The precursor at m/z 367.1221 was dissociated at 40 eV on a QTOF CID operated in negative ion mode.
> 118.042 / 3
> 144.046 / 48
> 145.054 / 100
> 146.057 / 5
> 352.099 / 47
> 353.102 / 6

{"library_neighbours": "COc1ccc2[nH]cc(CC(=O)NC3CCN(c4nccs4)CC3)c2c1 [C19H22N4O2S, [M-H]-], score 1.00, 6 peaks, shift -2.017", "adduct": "[M-H]-", "candidate_formulas": "C21H21ClN2O2 (+0.6 ppm), C12H17FN10OS (+0.6 ppm), C12H22F5N2O3P (+1.5 ppm), C12H22F2N6OS2 (+7.9 ppm), C19H22F2O3S (+9.8 ppm); 105 CHNOPSFCl formulas within 10 ppm", "formula": "C21H21ClN2O2", "fragments": "352.099 C20H17ClN2O2-, 144.046 C9H6NO-", "smiles": "COc1ccc2[nH]cc(CC(=O)NCC3(c4cccc(Cl)c4)CC3)c2c1"}
